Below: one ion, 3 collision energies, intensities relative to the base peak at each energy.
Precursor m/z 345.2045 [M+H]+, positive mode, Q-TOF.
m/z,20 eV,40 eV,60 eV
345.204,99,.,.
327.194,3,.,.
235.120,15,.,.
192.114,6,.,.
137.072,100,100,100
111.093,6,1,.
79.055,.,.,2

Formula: C17H24N6O2
Smiles: Cc1nn(C)c(C)c1C(=O)NCC1CCC(c2nc(C3CC3)n[nH]2)O1
